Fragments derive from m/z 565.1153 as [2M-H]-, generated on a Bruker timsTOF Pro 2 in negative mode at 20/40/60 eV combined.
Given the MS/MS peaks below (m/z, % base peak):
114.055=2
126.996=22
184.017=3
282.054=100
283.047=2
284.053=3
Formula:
C13H14ClNO4
Major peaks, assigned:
282.054 C13H13ClNO4-; 184.017 C8H7ClNO2-; 126.996 C6H4ClO-
Ring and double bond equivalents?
7
Common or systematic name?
1-[2-(2-chlorophenoxy)acetyl]pyrrolidine-3-carboxylic acid
What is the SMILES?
c1(Cl)ccccc1OCC(=O)N1CCC(C(=O)O)C1
